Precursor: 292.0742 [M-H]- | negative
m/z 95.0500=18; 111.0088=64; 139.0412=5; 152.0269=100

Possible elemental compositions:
C15H16ClNO3 (-1.3 ppm), C16H11F4N (-4.4 ppm), C11H17F2N3S2 (-5.9 ppm), C7H14F3N3O6 (-6.8 ppm), C8H15N5O5S (+7.1 ppm); 44 CHNOPSFCl formulas within 10 ppm
What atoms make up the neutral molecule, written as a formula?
C15H16ClNO3
Total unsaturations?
8
Please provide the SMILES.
O=C(CC1(C(=O)O)CCC1)N1CCc2ccc(Cl)cc21
Instrument:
Bruker timsTOF Pro 2
Which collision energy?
40 eV
CCS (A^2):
179.8
